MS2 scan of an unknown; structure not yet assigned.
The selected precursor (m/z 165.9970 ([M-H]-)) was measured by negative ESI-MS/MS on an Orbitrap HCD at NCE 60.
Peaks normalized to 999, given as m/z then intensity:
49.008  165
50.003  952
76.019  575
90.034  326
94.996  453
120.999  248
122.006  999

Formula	C7H5NO2S
Smiles	N#CCc1ccsc1C(=O)O
